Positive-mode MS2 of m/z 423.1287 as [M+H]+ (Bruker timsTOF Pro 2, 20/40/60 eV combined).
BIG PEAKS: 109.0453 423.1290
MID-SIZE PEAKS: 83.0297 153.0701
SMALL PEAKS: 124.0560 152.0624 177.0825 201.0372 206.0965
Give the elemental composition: C22H19FN4O2S. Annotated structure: Cc1c(NS(=O)(=O)c2cccc(-c3ccccc3)c2)nnn1Cc1cccc(F)c1.
